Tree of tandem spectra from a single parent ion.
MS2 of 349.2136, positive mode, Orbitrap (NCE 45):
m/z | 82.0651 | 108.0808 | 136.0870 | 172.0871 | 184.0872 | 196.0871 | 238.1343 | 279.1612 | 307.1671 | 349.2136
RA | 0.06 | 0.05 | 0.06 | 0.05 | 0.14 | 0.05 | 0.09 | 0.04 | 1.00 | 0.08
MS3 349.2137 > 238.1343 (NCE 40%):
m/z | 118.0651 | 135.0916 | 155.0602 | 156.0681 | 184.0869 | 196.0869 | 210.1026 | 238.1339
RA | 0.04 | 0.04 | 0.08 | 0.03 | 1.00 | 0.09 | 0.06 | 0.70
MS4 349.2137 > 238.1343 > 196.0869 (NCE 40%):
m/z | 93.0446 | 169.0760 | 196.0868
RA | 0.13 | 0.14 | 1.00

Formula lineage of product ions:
C20H25N6+ -(C5H9N3)-> C15H16N3+ -(C3H6)-> C12H10N3+
1. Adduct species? [M+H]+
2. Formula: C20H24N6
3. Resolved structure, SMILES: CC(C)n1cnnc1C1CCN(c2ccnc(-c3ccccc3)n2)CC1
